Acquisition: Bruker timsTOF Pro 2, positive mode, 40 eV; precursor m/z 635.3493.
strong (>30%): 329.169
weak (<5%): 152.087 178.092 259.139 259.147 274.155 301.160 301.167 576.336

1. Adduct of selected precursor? [2M+Na]+
2. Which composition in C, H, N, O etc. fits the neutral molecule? C14H22N6O2
